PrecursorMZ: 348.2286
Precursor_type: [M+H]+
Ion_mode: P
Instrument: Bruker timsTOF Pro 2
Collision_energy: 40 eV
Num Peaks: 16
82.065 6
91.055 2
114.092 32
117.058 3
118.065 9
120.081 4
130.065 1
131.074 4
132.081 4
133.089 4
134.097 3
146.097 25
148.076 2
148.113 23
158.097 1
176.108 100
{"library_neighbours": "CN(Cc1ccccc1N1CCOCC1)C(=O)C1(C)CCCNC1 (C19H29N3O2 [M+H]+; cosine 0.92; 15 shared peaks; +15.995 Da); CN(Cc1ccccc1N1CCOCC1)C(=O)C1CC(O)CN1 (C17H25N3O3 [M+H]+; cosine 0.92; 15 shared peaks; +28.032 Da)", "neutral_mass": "347.2209", "formula": "C19H29N3O3", "fragments": "176.108 C11H14NO+; 146.097 C10H12N+; 114.092 C6H12NO+", "smiles": "COCC1(C(=O)N(C)Cc2ccccc2N2CCOCC2)CCCN1", "name": "2-(methoxymethyl)-N-methyl-N-{[2-(morpholin-4-yl)phenyl]methyl}pyrrolidine-2-carboxamide"}
